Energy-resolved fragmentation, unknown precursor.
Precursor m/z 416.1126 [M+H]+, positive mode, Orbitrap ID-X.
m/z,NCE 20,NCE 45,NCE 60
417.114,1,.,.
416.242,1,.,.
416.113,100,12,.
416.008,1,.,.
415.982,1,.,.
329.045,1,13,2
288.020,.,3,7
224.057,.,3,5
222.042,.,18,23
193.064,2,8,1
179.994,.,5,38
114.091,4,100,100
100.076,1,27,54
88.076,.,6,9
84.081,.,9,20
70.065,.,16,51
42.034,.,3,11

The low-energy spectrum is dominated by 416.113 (C17H26N3O3S3+), the high-energy spectrum by 114.091 (C6H12NO+).
1. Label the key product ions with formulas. 329.045 C13H17N2O2S3+; 222.042 C11H12NS2+; 179.994 C8H6NS2+; 114.091 C6H12NO+; 100.076 C5H10NO+; 84.081 C5H10N+; 70.065 C4H8N+; 42.034 C2H4N+
2. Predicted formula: C17H25N3O3S3
3. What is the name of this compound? 4-[4-(2-METHYLPROPYL)-1,3-THIAZOL-2-YL]-N-[2-(MORPHOLIN-4-YL)ETHYL]THIOPHENE-2-SULFONAMIDE
4. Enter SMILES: CC(C)Cc1csc(-c2csc(S(=O)(=O)NCCN3CCOCC3)c2)n1
